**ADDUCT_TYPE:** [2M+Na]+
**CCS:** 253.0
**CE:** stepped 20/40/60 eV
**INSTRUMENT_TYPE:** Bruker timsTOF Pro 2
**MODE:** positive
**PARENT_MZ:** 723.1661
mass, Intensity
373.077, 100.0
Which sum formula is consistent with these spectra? C17H13F3N2O3. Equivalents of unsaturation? 11.
